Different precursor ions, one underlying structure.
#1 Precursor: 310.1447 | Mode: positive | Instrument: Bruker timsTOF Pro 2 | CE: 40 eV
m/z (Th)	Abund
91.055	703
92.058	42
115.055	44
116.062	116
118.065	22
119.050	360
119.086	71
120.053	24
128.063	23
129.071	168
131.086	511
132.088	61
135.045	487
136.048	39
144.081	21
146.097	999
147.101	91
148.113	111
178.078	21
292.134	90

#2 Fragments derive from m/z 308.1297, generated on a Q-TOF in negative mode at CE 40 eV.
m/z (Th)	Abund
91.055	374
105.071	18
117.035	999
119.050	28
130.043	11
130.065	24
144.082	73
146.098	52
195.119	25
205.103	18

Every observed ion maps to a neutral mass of 309.1374 from 310.1447 as [M+H]+, 309.1370 from 308.1297 as [M-H]-.
Which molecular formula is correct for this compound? C19H19NO3
Key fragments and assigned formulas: from the [M+H]+ precursor, 146.097 C10H12N+; 135.045 C8H7O2+; 131.086 C10H11+; 119.050 C8H7O+; 91.055 C7H7+
Structure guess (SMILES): CC1Cc2ccccc2CN1C(=O)Cc1cccc(C(=O)O)c1
Name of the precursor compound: 3-[2-(3-methyl-1,2,3,4-tetrahydroisoquinolin-2-yl)-2-oxoethyl]benzoic acid
